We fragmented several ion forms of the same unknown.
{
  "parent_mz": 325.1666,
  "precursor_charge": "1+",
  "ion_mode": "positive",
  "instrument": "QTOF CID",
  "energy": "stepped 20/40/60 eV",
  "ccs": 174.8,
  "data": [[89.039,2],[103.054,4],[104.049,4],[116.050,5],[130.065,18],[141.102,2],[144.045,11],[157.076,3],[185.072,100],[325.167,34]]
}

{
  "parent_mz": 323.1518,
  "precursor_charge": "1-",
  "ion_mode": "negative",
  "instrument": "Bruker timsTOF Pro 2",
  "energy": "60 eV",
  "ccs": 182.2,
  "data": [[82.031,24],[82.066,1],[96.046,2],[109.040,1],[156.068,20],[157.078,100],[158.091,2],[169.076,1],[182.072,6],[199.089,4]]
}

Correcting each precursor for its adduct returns 324.1593 from 325.1666 as [M+H]+; 324.1591 from 323.1518 as [M-H]-.
1. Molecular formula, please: C18H20N4O2
2. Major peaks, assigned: from the [M-H]- precursor, 199.089 C12H11N2O-, 182.072 C11H8N3-, 157.078 C10H9N2-, 156.068 C10H8N2-, 82.031 C4H4NO-
3. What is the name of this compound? 2-(5-methyl-2-phenyl-1H-imidazole-4-carbonyl)-octahydropyrrolo[1,2-a]pyrazin-6-one
4. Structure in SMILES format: Cc1[nH]c(-c2ccccc2)nc1C(=O)N1CCN2C(=O)CCC2C1
